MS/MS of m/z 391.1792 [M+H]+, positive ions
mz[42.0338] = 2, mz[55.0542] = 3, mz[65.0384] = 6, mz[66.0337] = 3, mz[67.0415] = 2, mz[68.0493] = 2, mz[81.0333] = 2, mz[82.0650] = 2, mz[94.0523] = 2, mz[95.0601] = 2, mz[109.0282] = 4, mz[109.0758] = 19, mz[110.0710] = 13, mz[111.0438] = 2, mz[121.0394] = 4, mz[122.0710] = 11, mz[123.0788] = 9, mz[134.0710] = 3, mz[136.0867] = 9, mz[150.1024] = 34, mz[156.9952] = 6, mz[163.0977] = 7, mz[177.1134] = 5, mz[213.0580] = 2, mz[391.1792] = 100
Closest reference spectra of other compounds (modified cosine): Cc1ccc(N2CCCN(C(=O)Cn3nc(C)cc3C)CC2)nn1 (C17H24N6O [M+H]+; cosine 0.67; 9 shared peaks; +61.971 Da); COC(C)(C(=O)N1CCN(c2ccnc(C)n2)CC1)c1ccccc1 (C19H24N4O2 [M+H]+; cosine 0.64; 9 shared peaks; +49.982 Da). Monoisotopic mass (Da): 390.1726. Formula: C19H26N4O3S. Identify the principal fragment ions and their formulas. 150.1024 C8H12N3+; 136.0867 C7H10N3+; 123.0788 C6H9N3+; 122.0710 C6H8N3+; 110.0710 C5H8N3+. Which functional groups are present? sulfonamide, benzene ring, piperazine, pyrimidine. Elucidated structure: CCCCOc1ccc(S(=O)(=O)N2CCN(c3ncncc3C)CC2)cc1. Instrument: Orbitrap ID-X, MSn scans merged into one pseudo-MS2. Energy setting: NCE 20/40/45/60 merged.
